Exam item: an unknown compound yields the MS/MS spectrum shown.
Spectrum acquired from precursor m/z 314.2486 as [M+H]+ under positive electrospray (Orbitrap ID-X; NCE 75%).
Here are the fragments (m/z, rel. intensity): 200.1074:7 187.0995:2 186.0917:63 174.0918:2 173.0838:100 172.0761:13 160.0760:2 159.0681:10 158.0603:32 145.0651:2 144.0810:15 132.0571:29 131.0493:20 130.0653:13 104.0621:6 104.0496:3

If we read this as [M+H]+, the neutral should be 314.2486 - 1.0073 = 313.2413 Da.
Of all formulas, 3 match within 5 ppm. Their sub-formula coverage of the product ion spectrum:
C18H32FNO2 -1.2 ppm, 0%
C21H31NO +2.4 ppm, 100%
C11H29F2N7O +3.7 ppm, 2%
Formula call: C21H31NO | +2.4 ppm | RDBE 7
Fragments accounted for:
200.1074 C13H14NO+, loss of C8H18
186.0917 C12H12NO+, loss of C9H20
173.0838 C11H11NO+, loss of C10H21
172.0761 C11H10NO+, loss of C10H22
159.0681 C10H9NO+, loss of C11H23
158.0603 C10H8NO+, loss of C11H24
144.0810 C10H10N+, loss of C11H22O
130.0653 C9H8N+, loss of C12H24O
Chemotaxonomic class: Organoheterocyclic compounds > Quinolines and derivatives > Quinolones and derivatives
Which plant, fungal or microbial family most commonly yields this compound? Rutaceae
Spectrum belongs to 1-Methyl-2-undecylquinolin-4(1H)-one (C21H31NO); structure given as CCCCCCCCCCCc1cc(=O)c2ccccc2n1C.
